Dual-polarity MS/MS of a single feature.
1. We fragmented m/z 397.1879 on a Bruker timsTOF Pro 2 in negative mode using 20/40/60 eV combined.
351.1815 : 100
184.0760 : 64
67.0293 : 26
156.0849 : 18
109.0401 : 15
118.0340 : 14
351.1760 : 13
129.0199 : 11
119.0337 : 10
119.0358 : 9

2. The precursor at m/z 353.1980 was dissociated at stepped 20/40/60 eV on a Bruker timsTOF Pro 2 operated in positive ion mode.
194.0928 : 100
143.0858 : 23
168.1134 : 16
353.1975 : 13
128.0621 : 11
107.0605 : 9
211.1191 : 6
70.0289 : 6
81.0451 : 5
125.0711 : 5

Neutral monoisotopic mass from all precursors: 352.1897 from 397.1879 as [M+HCOO]-, 352.1907 from 353.1980 as [M+H]+.
Neutral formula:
C20H24N4O2
Interpreted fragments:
from the [M+HCOO]- precursor, 351.1815 C20H23N4O2-, 184.0760 C12H10NO-, 109.0401 C5H5N2O-, 67.0293 C3H3N2-
Structure, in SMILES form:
O=C(NC1C2CCc3ccccc3C21)N1CCOC(Cn2cccn2)C1
